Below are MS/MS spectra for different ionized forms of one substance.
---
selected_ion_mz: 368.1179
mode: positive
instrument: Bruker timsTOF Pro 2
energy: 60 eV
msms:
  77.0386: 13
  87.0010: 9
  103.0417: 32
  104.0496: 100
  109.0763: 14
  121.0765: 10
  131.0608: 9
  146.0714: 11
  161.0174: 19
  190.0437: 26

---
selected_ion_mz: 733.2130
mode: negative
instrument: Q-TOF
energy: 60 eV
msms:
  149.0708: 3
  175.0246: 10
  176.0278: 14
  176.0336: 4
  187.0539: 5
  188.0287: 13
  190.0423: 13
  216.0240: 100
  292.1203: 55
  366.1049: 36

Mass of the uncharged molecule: 367.1106 from 368.1179 as [M+H]+; 367.1101 from 733.2130 as [2M-H]-.
- Provide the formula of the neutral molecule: C18H17N5O2S
- What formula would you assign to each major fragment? from the [M+H]+ precursor, 190.0437 C9H8N3S+, 161.0174 C8H5N2S+, 109.0763 C6H9N2+, 104.0496 C7H6N+, 103.0417 C7H5N+
- Identify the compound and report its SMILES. CC(=O)Nc1ccc(NC(=O)CSc2nnc(-c3ccccc3)[nH]2)cc1
